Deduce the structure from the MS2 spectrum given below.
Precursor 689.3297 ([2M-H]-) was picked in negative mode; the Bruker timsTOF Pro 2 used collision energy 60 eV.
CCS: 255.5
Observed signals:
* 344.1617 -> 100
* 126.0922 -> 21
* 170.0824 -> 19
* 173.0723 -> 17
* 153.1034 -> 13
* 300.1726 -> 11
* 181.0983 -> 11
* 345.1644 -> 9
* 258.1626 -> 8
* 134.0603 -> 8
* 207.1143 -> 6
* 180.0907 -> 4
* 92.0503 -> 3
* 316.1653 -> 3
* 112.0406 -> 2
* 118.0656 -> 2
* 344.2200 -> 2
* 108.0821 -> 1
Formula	C18H23N3O4
Smiles	O=C(O)CN1CCCCC(N2CCN(c3ccccc3)C(=O)C2)C1=O
